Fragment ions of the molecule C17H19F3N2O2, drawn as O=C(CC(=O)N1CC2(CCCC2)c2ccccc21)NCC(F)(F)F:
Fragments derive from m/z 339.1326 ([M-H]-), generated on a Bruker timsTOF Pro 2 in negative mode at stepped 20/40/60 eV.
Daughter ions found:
68.997:14 102.016:3 105.994:3 122.022:100 126.000:4 146.006:5 166.012:39 172.114:45 214.124:3 339.133:22
Ion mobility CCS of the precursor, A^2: 183.2
